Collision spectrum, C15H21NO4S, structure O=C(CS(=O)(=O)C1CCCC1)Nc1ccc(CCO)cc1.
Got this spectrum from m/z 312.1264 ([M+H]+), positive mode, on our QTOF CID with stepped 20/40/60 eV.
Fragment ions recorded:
105.0702   499 C8H9+, 120.0813   1000 C8H10N+, 138.0918   564 C8H12NO+, 148.0760   315 C9H10NO+, 162.0918   662 C10H12NO+, 180.1024   595 C10H14NO2+, 294.1164   484 C15H20NO3S+, 312.1270   285 C15H22NO4S+
